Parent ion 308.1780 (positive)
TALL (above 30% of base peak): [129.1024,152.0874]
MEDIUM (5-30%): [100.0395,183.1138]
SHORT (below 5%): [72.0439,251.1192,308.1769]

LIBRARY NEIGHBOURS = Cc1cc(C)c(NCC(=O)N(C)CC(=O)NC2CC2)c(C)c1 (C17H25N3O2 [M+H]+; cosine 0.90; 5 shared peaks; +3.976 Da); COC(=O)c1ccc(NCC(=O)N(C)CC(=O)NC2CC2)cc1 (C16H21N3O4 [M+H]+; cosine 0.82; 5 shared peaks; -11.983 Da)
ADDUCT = [M+H]+
FORMULA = C16H22FN3O2
FRAGMENTS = 152.0874 C9H11FN+, 129.1024 C6H13N2O+, 100.0395 C4H6NO2+
SMILES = Cc1cc(NC(C)C(=O)N(C)CC(=O)NC2CC2)ccc1F
NAME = N-[(cyclopropylcarbamoyl)methyl]-2-[(4-fluoro-3-methylphenyl)amino]-N-methylpropanamide
INSTRUMENT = Bruker timsTOF Pro 2
COLLISION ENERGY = 20 eV
CCS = 174.7
